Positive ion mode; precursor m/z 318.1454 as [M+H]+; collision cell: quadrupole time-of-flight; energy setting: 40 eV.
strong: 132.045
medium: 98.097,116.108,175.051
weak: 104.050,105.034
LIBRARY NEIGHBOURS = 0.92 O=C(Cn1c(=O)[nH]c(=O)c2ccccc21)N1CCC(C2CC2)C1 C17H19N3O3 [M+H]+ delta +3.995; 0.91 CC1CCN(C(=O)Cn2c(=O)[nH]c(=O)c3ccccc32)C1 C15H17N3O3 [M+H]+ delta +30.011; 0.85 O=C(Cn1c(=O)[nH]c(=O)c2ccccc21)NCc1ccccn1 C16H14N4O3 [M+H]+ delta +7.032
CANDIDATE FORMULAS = C16H19N3O4 (+1.8 ppm), C13H20FN3O5 (-1.8 ppm), C15H24ClNO4 (-4.0 ppm), C13H23N3O4S (-8.8 ppm), C11H17F2N7O2 (-9.6 ppm); 41 CHNOPSFCl formulas within 10 ppm
FORMULA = C16H19N3O4
FRAGMENTS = 175.051 C9H7N2O2+; 116.108 C6H14NO+; 98.097 C6H12N+
GROUPS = amide; alcohol; benzene ring; piperidine; pyrimidine
SMILES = CC1CN(C(=O)Cn2c(=O)[nH]c(=O)c3ccccc32)CCC1O
